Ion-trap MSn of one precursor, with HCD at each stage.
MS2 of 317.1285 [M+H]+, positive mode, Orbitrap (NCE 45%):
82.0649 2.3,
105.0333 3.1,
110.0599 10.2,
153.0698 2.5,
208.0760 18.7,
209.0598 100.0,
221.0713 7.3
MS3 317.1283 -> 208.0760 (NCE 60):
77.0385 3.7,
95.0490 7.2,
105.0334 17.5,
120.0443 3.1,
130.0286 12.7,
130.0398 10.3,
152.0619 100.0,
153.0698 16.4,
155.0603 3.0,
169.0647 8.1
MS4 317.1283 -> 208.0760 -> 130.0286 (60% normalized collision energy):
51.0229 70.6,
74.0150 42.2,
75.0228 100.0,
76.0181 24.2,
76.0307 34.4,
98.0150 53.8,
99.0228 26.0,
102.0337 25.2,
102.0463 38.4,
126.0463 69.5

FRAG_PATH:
C20H17N2O2+ -(C6H7NO)-> C14H10NO+ -(C6H6)-> C8H4NO+
What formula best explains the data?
C20H16N2O2
What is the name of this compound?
2-benzoyl-N-(3-pyridinylmethyl)benzamide
Give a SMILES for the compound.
O=C(NCc1cccnc1)c1ccccc1C(=O)c1ccccc1
